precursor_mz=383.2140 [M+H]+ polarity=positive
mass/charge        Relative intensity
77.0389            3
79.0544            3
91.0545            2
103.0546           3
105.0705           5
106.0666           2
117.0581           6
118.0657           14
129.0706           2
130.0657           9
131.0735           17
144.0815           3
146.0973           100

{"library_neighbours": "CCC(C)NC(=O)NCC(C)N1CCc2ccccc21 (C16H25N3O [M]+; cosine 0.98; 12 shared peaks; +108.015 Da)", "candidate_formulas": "C17H33Cl2FN4 (+0.2 ppm), C23H27FN2O2 (+2.8 ppm), C12H27FN8O5 (-5.5 ppm), C13H31FN8S2 (-7.8 ppm), C22H35ClOS (-7.8 ppm); 54 CHNOPSFCl formulas within 10 ppm", "formula": "C23H27FN2O2", "smiles": "CC(C(=O)NCC1(c2ccc(F)cc2)CCOCC1)N1CCc2ccccc21", "instrument": "Bruker timsTOF Pro 2", "collision_energy": "60 eV", "ccs": "193.1"}
